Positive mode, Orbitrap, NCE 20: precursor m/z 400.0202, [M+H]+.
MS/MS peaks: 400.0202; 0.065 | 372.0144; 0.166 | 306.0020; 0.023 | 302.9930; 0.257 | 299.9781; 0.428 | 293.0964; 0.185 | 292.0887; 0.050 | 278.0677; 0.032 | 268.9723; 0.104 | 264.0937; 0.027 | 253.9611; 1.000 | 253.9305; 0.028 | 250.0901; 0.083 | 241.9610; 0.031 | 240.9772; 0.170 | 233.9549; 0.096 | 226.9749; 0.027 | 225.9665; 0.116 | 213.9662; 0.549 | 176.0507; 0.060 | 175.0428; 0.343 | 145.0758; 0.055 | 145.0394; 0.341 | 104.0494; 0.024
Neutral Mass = 399.0131
Formula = C17H11BrFN5O
Smiles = Cc1c(-c2nc(-c3ccccc3)no2)nnn1-c1ccc(Br)cc1F
